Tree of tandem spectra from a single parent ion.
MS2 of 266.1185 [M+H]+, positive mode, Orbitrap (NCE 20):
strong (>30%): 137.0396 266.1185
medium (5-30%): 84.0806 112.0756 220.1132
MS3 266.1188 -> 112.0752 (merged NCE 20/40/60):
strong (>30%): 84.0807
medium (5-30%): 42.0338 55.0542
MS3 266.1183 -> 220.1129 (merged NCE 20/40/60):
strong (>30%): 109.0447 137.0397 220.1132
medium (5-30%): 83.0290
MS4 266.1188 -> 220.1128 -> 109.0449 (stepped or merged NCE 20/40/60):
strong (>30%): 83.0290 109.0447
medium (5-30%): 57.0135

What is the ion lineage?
C14H17FNO3+ -(C8H7FO2)-> C6H10NO+
C14H17FNO3+ -(CH2O2)-> C13H15FNO+ -(C6H9NO)-> C7H6F+
{"formula": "C14H16FNO3", "smiles": "C1CN(C(=O)c2ccc(C)cc2F)CC1(C)C(=O)O", "name": "1-(2-fluoro-4-methylbenzoyl)-3-methylpyrrolidine-3-carboxylic acid"}
